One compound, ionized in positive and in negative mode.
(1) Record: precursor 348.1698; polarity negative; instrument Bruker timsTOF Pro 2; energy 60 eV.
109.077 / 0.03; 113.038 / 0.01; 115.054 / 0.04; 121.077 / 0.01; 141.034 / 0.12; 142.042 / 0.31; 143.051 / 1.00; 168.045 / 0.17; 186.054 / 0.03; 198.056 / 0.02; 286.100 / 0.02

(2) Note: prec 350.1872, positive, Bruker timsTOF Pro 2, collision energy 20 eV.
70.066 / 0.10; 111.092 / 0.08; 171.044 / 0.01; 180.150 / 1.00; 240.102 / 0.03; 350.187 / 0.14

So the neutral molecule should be 349.1771 from 348.1698 as [M-H]-; 349.1799 from 350.1872 as [M+H]+.
- Which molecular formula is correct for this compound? C21H23N3O2
- Which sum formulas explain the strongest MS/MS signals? from the [M+H]+ precursor, 240.102 C15H14NO2+, 180.150 C10H18N3+, 111.092 C6H11N2+, 70.066 C4H8N+
- Propose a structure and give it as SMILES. Cc1nn(C)c(C)c1C1CCCN1C(=O)c1ccc2ccccc2c1O
